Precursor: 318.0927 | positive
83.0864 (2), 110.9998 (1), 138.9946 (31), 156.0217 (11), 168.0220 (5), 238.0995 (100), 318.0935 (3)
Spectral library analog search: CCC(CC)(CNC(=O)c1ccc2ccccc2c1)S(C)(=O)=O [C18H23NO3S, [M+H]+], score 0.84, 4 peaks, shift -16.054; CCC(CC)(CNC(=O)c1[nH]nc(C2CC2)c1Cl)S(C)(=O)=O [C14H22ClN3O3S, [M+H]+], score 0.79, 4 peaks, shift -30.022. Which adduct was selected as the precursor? [M+H]+. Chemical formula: C14H20ClNO3S. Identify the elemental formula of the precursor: C14H21ClNO3S+. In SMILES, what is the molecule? Clc1cccc(C(=O)NCC(CC)(CC)S(C)(=O)=O)c1. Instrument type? Bruker timsTOF Pro 2. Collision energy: 20 eV. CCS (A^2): 170.3.
